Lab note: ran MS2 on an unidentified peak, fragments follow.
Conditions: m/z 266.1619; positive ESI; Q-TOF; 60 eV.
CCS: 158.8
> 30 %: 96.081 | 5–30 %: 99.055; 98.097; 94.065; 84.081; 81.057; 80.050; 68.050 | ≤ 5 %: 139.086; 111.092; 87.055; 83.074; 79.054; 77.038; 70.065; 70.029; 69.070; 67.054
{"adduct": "[M+H]+", "formula": "C12H19N5O2", "name": "1-{1-[(3-methyl-1,2,4-oxadiazol-5-yl)methyl]piperidin-3-yl}imidazolidin-2-one", "smiles": "Cc1noc(CN2CCCC(N3CCNC3=O)C2)n1"}
